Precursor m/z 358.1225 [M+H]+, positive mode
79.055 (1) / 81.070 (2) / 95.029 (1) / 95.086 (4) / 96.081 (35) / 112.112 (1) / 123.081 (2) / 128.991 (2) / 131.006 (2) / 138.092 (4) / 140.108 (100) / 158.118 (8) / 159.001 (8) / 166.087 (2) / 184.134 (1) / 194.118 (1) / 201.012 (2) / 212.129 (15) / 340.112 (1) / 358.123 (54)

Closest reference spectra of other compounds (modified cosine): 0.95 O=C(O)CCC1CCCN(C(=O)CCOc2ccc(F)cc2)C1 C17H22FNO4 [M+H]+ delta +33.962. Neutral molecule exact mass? 357.1143. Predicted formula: C17H21ClFNO4. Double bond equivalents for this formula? 7. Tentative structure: O=C(O)CCC1CCCN(C(=O)CCOc2ccc(F)cc2Cl)C1. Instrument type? Bruker timsTOF Pro 2. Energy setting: stepped 20/40/60 eV.
